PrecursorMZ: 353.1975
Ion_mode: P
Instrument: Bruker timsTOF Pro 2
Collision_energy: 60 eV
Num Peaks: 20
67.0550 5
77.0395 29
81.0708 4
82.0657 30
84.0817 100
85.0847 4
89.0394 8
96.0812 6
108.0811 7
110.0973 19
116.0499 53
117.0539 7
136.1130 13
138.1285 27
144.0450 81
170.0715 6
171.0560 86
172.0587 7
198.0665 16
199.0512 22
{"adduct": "[M+H]+", "formula": "C20H24N4O2", "smiles": "O=C(NC1CCN(CC2CC2)CC1)c1cnc(Oc2ccccc2)cn1", "name": "N-[1-(cyclopropylmethyl)piperidin-4-yl]-5-phenoxypyrazine-2-carboxamide"}
